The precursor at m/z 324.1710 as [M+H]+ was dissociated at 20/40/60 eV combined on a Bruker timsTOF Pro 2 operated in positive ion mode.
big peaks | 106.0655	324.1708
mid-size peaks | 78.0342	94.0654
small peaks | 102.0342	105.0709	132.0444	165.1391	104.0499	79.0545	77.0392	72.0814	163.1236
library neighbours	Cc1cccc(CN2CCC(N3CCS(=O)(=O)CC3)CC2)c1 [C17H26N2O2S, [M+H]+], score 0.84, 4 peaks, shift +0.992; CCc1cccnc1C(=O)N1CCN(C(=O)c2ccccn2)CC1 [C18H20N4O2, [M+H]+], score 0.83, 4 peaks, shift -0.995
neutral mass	323.1634
candidate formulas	C19H21N3O2 (+1.1 ppm), C13H27Cl2N5 (-1.9 ppm), C14H21F4N3O (+5.1 ppm), C13H26ClN3O4 (+7.9 ppm), C15H27ClFNO3 (-8.1 ppm); 29 CHNOPSFCl formulas within 10 ppm
formula	C19H21N3O2
rdbe	11
smiles	CCCN(CCc1ccccn1)C(=O)COc1ccc(C#N)cc1
